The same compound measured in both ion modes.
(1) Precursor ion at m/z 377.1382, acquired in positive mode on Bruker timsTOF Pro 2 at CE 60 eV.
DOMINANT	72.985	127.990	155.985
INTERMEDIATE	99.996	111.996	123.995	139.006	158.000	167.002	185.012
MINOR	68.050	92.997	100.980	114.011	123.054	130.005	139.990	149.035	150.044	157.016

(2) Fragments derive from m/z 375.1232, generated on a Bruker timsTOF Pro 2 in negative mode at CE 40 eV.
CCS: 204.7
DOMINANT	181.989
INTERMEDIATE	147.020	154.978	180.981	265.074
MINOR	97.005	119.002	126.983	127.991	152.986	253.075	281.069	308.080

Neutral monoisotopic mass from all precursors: 376.1309 from 377.1382 as [M+H]+, 376.1305 from 375.1232 as [M-H]-.
formula	C18H21ClN4O3
fragments	from the [M+H]+ precursor, 185.012 C7H6ClN2O2+, 167.002 C7H4ClN2O+, 155.985 C6H3ClNO2+, 127.990 C5H3ClNO+, 99.996 C4H3ClN+
smiles	O=C(NCc1nc(C2CC2)no1)c1cnc(OC2CCCCC2)c(Cl)c1
